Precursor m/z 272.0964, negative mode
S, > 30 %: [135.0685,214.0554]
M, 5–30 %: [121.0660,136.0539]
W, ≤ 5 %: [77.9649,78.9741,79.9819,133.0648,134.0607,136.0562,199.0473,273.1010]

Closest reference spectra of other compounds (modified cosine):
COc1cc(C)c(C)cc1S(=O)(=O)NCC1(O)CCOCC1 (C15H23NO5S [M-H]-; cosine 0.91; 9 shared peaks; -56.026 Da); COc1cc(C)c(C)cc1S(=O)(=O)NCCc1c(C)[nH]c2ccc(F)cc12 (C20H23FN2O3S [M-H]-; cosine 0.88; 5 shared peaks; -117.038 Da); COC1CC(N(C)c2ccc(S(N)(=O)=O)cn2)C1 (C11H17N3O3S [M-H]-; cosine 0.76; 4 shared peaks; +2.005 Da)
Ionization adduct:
[M-H]-
Calculate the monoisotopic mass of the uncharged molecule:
273.1035
MolecularFormula:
C12H19NO4S
Fragment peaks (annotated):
214.0554 C9H12NO3S-, 133.0648 C9H9O-, 121.0660 C8H9O-, 79.9819 H2NO2S-
Count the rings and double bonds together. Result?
4
Please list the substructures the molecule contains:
alcohol, methoxy, sulfonamide, benzene ring
Elucidated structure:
COc1cc(C)c(C)cc1S(=O)(=O)NCC(C)O
MS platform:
Bruker timsTOF Pro 2
Which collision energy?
40 eV
CCS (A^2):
164.2
